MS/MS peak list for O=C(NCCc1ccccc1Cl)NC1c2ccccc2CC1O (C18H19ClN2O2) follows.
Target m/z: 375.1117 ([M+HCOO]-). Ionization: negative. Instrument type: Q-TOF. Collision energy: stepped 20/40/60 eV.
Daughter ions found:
STRONG (> 30 %):
130.0659 [C9H8N-] 191.0833 [C10H11N2O2-] 311.0964 [C18H16ClN2O-] 329.1063 [C18H18ClN2O2-]
MEDIUM (5–30 %):
148.0762 [C9H10NO-] 173.0709 [C10H9N2O-]
WEAK (≤ 5 %):
125.0147 128.0504 [C9H6N-] 375.1111
CCS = 187.2
